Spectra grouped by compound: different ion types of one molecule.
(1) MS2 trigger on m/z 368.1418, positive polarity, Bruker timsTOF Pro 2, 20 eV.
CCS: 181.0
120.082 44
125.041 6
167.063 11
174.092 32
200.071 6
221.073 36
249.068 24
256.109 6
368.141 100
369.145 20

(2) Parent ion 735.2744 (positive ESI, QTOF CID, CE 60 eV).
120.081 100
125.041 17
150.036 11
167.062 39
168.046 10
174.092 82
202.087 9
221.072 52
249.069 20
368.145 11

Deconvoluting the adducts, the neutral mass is 367.1345 from 368.1418 as [M+H]+; 367.1336 from 735.2744 as [2M+H]+.
Molecular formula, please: C20H18FN3O3. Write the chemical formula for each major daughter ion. from the [M+H]+ precursor, 249.068 C12H10FN2O3+, 221.073 C11H10FN2O2+, 174.092 C11H12NO+, 167.063 C8H8FN2O+, 125.041 C7H6FO+. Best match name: 4-{3-[(3-fluorophenoxy)methyl]-1,2,4-oxadiazol-5-yl}-1-(4-methylphenyl)pyrrolidin-2-one. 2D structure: Cc1ccc(N2CC(c3nc(COc4cccc(F)c4)no3)CC2=O)cc1.
